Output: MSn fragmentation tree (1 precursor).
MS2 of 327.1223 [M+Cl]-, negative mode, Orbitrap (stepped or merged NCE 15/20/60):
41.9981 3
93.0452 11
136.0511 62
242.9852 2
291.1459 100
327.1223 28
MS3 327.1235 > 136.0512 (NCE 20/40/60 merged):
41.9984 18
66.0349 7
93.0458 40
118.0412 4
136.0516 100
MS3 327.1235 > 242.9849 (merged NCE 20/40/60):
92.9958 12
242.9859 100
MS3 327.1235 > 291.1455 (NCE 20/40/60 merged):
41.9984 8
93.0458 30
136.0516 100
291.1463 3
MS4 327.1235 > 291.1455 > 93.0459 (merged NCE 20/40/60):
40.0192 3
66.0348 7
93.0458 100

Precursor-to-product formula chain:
C14H20ClN4O3- -(C8H14ClNO2)-> C6H6N3O-
C14H20ClN4O3- -(ClH)-> C14H19N4O3- -(C9H14N2O3)-> C5H5N2-
Q: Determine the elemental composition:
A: C14H20N4O3
Q: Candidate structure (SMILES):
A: CC1(C)CC(NC(=O)Nc2ccc(C(N)=O)nc2)CCO1
Q: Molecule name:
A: 5-{[(2,2-dimethyloxan-4-yl)carbamoyl]amino}pyridine-2-carboxamide
